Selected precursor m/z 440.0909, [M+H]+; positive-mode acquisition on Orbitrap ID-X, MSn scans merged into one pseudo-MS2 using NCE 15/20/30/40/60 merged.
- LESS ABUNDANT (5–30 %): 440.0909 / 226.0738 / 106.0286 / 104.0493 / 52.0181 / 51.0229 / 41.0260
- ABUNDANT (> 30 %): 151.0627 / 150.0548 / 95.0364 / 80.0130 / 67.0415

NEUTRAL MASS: 439.0838
CANDIDATE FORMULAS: C21H17N3O6S (-0.4 ppm), C16H23ClF5NOS2 (+1.5 ppm), C12H23ClFN3O9S (+2.0 ppm), C26H14FNO5 (-4.5 ppm), C17H10F5N7O2 (+4.6 ppm); 139 CHNOPSFCl formulas within 5 ppm
FORMULA: C21H17N3O6S
SMILES: CN1C(=O)c2cc(S(=O)(=O)Nc3ccc4c(c3)OCCO4)ccc2Oc2cccnc21
